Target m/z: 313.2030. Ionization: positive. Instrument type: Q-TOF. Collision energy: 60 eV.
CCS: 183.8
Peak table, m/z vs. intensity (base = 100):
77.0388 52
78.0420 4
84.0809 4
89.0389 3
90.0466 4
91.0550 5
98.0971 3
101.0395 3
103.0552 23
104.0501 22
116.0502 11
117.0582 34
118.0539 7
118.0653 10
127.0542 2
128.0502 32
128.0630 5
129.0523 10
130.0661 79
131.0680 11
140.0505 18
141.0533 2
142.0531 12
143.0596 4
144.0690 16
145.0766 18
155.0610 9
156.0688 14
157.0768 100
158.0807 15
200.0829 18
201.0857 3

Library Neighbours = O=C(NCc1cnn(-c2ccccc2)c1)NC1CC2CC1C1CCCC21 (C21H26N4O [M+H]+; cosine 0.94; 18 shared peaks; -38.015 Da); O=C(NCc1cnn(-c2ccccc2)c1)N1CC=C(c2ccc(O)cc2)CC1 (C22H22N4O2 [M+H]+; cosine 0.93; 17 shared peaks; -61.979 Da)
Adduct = [M+H]+
Candidate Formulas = C18H24N4O (+2.3 ppm), C18H32S2 (+3.8 ppm), C13H30FN2O3P (-6.7 ppm), C12H29ClN4O3 (+9.3 ppm); 20 CHNOPSFCl formulas within 10 ppm
Formula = C18H24N4O
Fragments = 200.0829 C11H10N3O+; 157.0768 C10H9N2+; 145.0766 C9H9N2+; 144.0690 C9H8N2+; 140.0505 C10H6N+; 128.0502 C9H6N+; 104.0501 C7H6N+; 77.0388 C6H5+
Smiles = CC1CCCN(C(=O)NCc2cnn(-c3ccccc3)c2)CC1
